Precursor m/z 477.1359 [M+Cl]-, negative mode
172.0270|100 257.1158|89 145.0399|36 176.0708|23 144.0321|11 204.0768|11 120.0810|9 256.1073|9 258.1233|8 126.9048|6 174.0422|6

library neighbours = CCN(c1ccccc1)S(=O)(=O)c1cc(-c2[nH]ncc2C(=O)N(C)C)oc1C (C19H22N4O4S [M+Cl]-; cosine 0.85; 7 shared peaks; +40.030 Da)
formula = C22H26N4O4S
name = N,2-DIMETHYL-N-(4-METHYLPHENYL)-5-[4-(PIPERIDINE-1-CARBONYL)-1H-PYRAZOL-5-YL]FURAN-3-SULFONAMIDE
smiles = Cc1ccc(N(C)S(=O)(=O)c2cc(-c3[nH]ncc3C(=O)N3CCCCC3)oc2C)cc1
instrument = Orbitrap ID-X
collision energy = NCE 60%
